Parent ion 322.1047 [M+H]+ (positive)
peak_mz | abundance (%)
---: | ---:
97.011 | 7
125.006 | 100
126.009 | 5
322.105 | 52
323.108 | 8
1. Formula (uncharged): C15H19N3OS2
2. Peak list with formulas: 125.006 C6H5OS+, 97.011 C5H5S+
3. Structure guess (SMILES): Cc1ccsc1C(=O)N1CCN(c2nc(C)c(C)s2)CC1
4. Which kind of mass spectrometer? Bruker timsTOF Pro 2
5. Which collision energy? stepped 20/40/60 eV
6. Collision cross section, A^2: 172.5
